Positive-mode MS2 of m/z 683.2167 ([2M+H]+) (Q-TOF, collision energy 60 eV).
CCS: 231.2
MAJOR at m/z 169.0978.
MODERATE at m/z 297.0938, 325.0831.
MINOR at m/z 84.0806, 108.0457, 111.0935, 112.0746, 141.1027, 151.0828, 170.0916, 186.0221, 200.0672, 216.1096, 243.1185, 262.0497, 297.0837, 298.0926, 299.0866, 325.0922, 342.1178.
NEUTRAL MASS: 341.1045
FORMULA: C14H19N3O5S
PRECURSOR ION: C28H39N6O10S2+
FRAGMENTS: 169.0978 C8H13N2O2+; 84.0806 C5H10N+
RDBE: 7
SMILES: NS(=O)(=O)c1ccc(OCC(=O)NC2CCCCNC2=O)cc1
